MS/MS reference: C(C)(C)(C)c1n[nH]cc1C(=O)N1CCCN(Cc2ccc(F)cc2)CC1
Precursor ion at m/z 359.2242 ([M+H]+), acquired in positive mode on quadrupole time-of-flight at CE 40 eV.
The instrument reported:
95.0244 / 2;
109.0456 / 15;
136.0638 / 4;
151.0873 / 100;
189.1393 / 2;
209.1455 / 19
CCS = 185.1
